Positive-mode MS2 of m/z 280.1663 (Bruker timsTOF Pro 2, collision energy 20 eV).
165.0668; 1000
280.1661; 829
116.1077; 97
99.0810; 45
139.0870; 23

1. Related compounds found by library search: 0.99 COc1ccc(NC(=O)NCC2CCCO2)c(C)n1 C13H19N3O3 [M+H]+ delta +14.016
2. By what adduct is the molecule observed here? [M+H]+
3. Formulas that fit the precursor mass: C11H22FN3O4 (-1.5 ppm), C14H21N3O3 (+2.6 ppm), C12H26NO4P (-3.3 ppm), C8H22N7O2P (+6.3 ppm), C14H24ClF2N (+8.9 ppm); 11 CHNOPSFCl formulas within 10 ppm
4. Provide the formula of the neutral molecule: C14H21N3O3
5. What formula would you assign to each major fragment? 165.0668 C8H9N2O2+; 116.1077 C6H14NO+; 99.0810 C6H11O+
6. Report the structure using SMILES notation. Cc1cc(=O)n(C)cc1NC(=O)NC(C)C1CCCO1
